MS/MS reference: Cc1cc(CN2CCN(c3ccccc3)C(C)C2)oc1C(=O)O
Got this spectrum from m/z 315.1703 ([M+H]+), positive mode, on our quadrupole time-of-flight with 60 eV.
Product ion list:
• 77.0397;6
• 79.0555;4
• 83.0499;8
• 91.0553;5
• 93.0340;13
• 104.0501;15
• 106.0662;30
• 111.0451;14
• 118.0659;6
• 119.0736;7
• 120.0814;9
• 132.0821;19
• 134.0973;100
• 139.0397;16
• 160.1004;3
• 161.1086;4
CCS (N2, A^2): 172.5
